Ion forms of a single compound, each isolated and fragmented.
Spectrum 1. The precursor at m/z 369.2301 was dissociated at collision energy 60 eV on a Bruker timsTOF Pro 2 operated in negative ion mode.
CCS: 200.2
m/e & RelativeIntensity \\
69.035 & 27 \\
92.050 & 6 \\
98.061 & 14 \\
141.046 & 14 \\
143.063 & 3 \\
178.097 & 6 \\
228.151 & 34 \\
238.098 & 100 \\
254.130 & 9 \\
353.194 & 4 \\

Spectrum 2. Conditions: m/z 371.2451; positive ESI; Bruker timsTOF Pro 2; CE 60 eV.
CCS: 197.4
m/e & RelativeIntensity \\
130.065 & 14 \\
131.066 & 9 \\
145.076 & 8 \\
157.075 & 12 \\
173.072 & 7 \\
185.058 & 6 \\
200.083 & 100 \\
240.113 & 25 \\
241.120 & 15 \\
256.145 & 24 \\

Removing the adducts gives 370.2374 from 369.2301 as [M-H]-; 370.2378 from 371.2451 as [M+H]+.
1. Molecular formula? C21H30N4O2
2. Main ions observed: from the [M+H]+ precursor, 256.145 C15H18N3O+, 240.113 C14H14N3O+, 200.083 C11H10N3O+, 157.075 C10H9N2+
3. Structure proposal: Cc1c(C(C)(C)C)nn(-c2ccccc2)c1NC(=O)N1CCC(C)(O)CC1
4. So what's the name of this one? N-(3-tert-butyl-4-methyl-1-phenyl-1H-pyrazol-5-yl)-4-hydroxy-4-methylpiperidine-1-carboxamide
